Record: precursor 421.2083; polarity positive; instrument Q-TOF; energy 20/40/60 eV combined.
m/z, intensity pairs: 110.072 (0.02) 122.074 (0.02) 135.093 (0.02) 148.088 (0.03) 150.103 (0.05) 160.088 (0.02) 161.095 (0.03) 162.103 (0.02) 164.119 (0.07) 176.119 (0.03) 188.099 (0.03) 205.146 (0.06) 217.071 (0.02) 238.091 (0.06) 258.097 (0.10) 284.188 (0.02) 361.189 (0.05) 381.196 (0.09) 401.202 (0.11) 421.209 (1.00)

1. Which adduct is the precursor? [M+H]+
2. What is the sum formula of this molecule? C19H23F3N8
3. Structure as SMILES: Cc1c(N2CCN(c3cc(C4(C)CC4)n[nH]3)CC2)nn2c(C(F)(F)F)nnc2c1C
